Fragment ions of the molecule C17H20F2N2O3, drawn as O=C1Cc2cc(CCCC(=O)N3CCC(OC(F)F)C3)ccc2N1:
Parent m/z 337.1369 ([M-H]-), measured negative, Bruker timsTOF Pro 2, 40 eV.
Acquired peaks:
269.130 100
145.053 33
146.061 23
158.061 14
200.072 7
337.137 4
267.115 3
